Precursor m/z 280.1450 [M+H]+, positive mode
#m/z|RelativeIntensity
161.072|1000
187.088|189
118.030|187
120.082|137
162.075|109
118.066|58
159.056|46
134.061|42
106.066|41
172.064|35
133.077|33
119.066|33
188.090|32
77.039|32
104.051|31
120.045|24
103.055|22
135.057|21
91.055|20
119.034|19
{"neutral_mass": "279.1372", "candidate_formulas": "C9H19ClFN7 (+1.0 ppm), C17H17N3O (+2.0 ppm), C15H22NO2P (-3.9 ppm), C12H23FNO3P (-8.0 ppm); 15 CHNOPSFCl formulas within 10 ppm", "formula": "C17H17N3O", "fragments": "187.088 C11H11N2O+, 172.064 C10H8N2O+, 161.072 C9H9N2O+, 159.056 C9H7N2O+, 120.082 C8H10N+, 118.066 C8H8N+, 118.030 C7H4NO+, 106.066 C7H8N+", "smiles": "c1ccc(N2CCN(c3nccc4occc34)CC2)cc1", "instrument": "Bruker timsTOF Pro 2", "collision_energy": "40 eV", "ccs": "166.0"}
